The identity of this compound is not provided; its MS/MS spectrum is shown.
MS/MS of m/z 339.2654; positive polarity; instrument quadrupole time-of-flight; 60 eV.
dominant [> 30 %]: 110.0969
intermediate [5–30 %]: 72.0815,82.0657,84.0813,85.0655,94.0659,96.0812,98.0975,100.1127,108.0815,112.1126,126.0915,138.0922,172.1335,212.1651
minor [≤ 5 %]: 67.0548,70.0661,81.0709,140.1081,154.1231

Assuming [M+H]+, subtracting the adduct gives 339.2654 - 1.0073 = 338.2581 Da for the neutral.
Q: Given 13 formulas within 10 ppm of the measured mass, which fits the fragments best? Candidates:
C12H34N8OS +1.5 ppm, 39%
C19H34N2O3 +3.5 ppm, 100%
C17H31FN6 -3.8 ppm, 85%
C13H35N6O2P +6.5 ppm, 34%
C14H32F2N6O -7.2 ppm, 34%
Checked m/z 212.1651 again - fits C12H22NO2+ under C19H34N2O3, nothing fits under C17H31FN6.
Result: C19H34N2O3 explains the most MS/MS signal at +3.5 ppm, RDBE 4.
Assigned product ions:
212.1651 C12H22NO2+, loss of C7H13NO
112.1126 C7H14N+, loss of C12H21NO3
110.0969 C7H12N+, loss of C12H23NO3
100.1127 C6H14N+, loss of C13H21NO3
84.0813 C5H10N+, loss of C14H25NO3; tetrahydropyridinium (piperidine type)
82.0657 C5H8N+, loss of C14H27NO3
72.0815 C4H10N+, loss of C15H25NO3
Conclusion: 1-(1-{2-[(oxolan-2-yl)methoxy]ethyl}piperidine-3-carbonyl)azepane, C19H34N2O3, O=C(C1CCCN(CCOCC2CCCO2)C1)N1CCCCCC1.
